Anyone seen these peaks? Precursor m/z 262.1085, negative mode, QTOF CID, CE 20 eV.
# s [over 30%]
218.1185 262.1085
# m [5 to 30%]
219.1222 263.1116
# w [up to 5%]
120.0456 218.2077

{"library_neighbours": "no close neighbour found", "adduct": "[M-H]-", "formula": "C14H17NO4", "smiles": "CC1(CNC(=O)c2cccc(C(=O)O)c2)CCCO1"}
